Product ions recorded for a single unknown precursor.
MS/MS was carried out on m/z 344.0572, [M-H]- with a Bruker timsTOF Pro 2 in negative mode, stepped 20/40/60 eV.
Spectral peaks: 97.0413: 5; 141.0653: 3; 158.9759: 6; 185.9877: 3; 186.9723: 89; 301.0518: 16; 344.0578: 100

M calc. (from [M-H]-): 344.0572 + 1.0073 = 345.0645 Da
Elemental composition C14H17Cl2N3O3 (-0.6 ppm, RDBE 7), picked from 100 formulas within 10 ppm.
So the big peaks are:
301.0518 C13H15Cl2N2O2-, loss of isocyanic acid (CHNO)
186.9723 C8H5Cl2O-, loss of C6H11N3O2
185.9877 C8H6Cl2N-, loss of C6H10N2O3
158.9759 C7H5Cl2-, loss of C7H11N3O3
97.0413 C4H5N2O-, loss of C10H11Cl2NO2
Likely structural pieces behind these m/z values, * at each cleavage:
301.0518 *NC(=O)C(C)N1CCOC(c2ccc(Cl)c(Cl)c2)C1
158.9759 *C(*)c1ccc(Cl)c(Cl)c1
What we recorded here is {2-[2-(3,4-dichlorophenyl)morpholin-4-yl]propanoyl}urea, with formula C14H17Cl2N3O3 and SMILES CC(C(=O)NC(N)=O)N1CCOC(c2ccc(Cl)c(Cl)c2)C1.
